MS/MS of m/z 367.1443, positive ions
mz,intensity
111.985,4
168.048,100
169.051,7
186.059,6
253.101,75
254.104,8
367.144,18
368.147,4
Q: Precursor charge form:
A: [M+H]+
Q: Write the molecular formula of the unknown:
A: C16H22N4O4S
Q: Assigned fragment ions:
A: 253.101 C12H17N2O2S+, 168.048 C8H10NOS+, 111.985 C4H2NOS+
Q: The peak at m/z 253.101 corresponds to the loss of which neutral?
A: C4H6N2O2
Q: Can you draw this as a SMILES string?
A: COCc1nc(C2COCCN2C(=O)c2csc(C(C)(C)C)n2)no1
Q: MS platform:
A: Bruker timsTOF Pro 2
Q: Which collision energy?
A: 20/40/60 eV combined
Q: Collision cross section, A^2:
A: 182.7
